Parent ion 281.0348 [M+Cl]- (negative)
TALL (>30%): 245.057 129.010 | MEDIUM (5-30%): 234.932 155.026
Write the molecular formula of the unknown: C9H11FN2O5
Fragment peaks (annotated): 245.057 C9H10FN2O5-, 155.026 C6H4FN2O2-, 129.010 C4H2FN2O2-
Give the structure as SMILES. O=c1[nH]c(=O)n(C2CC(O)C(CO)O2)cc1F
Known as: floxuridine
Instrument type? Orbitrap ID-X
CE: 20% (normalized)
